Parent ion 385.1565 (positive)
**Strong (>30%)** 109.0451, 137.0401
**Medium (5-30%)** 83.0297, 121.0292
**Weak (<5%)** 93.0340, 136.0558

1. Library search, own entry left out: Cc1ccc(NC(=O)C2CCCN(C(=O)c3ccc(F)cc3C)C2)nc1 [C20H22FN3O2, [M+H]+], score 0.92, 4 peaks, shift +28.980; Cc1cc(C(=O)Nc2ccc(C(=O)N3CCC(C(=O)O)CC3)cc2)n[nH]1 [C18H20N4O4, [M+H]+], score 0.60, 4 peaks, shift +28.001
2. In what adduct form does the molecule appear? [M+H]+
3. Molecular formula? C21H21FN2O4
4. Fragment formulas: 137.0401 C8H6FO+, 109.0451 C7H6F+, 93.0340 C6H5O+
5. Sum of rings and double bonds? 12
6. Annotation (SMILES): c1cc(NC(=O)c2cc(C)cc(F)c2)ccc1C(=O)N1CCC(C(=O)O)CC1
7. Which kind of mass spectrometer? Bruker timsTOF Pro 2
8. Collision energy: 60 eV
9. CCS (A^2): 204.3
